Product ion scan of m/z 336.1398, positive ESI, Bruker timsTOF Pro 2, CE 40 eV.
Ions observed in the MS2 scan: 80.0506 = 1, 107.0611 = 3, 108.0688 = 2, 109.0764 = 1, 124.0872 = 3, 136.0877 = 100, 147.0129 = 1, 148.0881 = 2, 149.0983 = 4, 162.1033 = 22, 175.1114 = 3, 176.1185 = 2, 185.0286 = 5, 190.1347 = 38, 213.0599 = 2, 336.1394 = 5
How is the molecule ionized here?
[M+H]+
What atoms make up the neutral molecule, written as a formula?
C16H19ClFN5
What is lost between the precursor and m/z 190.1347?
C5H4ClFN2
Functional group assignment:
pyridine; piperidine; pyrimidine; aryl fluoride; aryl chloride
Connectivity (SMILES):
CCc1cc(N2CCC(Nc3ncc(Cl)cc3F)CC2)ncn1
